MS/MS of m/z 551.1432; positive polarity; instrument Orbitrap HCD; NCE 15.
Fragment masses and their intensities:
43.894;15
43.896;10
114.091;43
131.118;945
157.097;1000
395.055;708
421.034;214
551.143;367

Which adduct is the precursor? [M+H]+
Determine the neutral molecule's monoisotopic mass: 550.1369
Formula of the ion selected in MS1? C25H24FN8O2S2+
Annotate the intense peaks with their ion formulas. 421.034 C19H10FN6OS2+, 395.055 C18H12FN6S2+, 157.097 C7H13N2O2+, 131.118 C6H15N2O+, 114.091 C6H12NO+
Formula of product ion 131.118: C6H15N2O+
Loss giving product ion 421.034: C6H14N2O
Formula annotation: C25H23FN8O2S2
rdbe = 18
So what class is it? Pyridazines and derivatives
What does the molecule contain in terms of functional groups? tertiary amine, urea, benzene ring, morpholine, thiazole, aryl fluoride
Connectivity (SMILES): O=C(NCCN1CCOCC1)Nc1nc2ccc(Sc3nnc4ccc(-c5ccc(F)cc5)nn34)cc2s1
